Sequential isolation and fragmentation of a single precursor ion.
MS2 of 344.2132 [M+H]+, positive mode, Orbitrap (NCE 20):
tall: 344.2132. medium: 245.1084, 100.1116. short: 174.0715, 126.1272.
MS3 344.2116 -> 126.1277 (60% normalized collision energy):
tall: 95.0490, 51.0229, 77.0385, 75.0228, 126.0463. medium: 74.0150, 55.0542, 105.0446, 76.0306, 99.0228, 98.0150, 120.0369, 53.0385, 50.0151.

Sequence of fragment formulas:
C20H27FN3O+ -(C12H11FN2O)-> C8H16N+
Formula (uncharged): C20H26FN3O
Structure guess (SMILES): CC1CCCCN1CCNC(=O)Cc1cccn1-c1ccc(F)cc1
Chemical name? 2-[1-(4-FLUOROPHENYL)-1H-PYRROL-2-YL]-N-[2-(2-METHYLPIPERIDIN-1-YL)ETHYL]ACETAMIDE
